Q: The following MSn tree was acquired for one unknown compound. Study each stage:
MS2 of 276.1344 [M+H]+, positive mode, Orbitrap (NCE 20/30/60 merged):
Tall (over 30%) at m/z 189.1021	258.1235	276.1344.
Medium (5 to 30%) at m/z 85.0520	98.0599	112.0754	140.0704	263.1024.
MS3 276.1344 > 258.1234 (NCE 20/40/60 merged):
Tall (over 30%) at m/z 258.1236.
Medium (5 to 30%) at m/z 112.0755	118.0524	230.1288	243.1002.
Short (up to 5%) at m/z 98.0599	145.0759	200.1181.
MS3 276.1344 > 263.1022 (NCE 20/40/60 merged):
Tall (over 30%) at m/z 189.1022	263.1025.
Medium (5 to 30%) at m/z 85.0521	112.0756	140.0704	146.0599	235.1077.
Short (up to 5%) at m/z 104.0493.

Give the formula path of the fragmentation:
C14H18N3O3+ -(H2O)-> C14H16N3O2+
1. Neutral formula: C14H17N3O3
2. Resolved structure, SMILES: CNC(=O)c1ccc(C(=O)N2CCOCC23CC3)cn1
